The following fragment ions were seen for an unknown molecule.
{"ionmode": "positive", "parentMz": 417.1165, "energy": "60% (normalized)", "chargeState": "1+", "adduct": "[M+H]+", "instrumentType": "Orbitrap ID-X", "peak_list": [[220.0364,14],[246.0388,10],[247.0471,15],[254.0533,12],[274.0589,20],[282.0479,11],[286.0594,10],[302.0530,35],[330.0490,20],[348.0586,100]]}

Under [M+H]+, neutral M equals 417.1165 - 1.0073 = 416.1092 Da.
Mass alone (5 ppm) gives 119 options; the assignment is C20H15F3N4O3, error -1.0 ppm, RDBE 14.
Taking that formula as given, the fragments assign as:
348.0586 C16H9F3N3O3+, loss of C4H7N
330.0490 C16H7F3N3O2+, loss of C4H9NO
302.0530 C15H7F3N3O+, loss of C5H9NO2
286.0594 C15H7F3N3+, loss of C5H9NO3
282.0479 C15H6F2N3O+, loss of C5H10FNO2
274.0589 C14H7F3N3+, loss of C6H9NO3
247.0471 C13H6F3N2+, loss of C7H10N2O3
Answer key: Trovafloxacin (C20H15F3N4O3); SMILES NC1C2CN(c3nc4c(cc3F)c(=O)c(C(=O)O)cn4-c3ccc(F)cc3F)CC12
How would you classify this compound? Naphthyridines
